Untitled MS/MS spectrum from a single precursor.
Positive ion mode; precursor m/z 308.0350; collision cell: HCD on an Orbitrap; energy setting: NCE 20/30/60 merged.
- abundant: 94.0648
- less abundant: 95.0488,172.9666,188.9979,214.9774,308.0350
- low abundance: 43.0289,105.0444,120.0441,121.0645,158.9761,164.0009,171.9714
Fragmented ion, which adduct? [M+H]+. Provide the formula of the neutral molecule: C14H11Cl2N3O. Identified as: 2,3-dichlorobenzaldehyde N-phenylsemicarbazone. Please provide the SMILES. c1ccccc1NC(=O)NN=Cc1cccc(Cl)c1Cl.
